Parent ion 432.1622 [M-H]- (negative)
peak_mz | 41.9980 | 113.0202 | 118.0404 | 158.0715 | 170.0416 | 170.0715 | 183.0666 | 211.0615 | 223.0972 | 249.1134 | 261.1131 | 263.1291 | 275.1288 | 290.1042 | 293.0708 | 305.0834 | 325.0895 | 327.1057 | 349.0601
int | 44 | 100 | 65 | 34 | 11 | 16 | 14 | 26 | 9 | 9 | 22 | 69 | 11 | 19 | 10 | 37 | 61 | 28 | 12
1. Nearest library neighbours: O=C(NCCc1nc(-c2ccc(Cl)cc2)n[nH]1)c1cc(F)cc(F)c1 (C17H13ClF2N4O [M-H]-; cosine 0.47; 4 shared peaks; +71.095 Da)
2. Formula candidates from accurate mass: C17H31Cl2F2N3O3 (-3.6 ppm), C27H25F2NS (+4.4 ppm), C24H21F2N5O (-4.5 ppm); 77 CHNOPSFCl formulas within 5 ppm
3. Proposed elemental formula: C24H21F2N5O
4. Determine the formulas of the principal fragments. 263.1291 C16H15N4-, 118.0404 C6H4N3-, 113.0202 C6H3F2-
5. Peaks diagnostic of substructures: 41.9980 = cyanate
6. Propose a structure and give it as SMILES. O=C(c1cc(F)ccc1F)N1CCC2(C1)Nc1cccnc1N=C2NCc1ccccc1
7. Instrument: Orbitrap ID-X
8. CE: 45% (normalized)
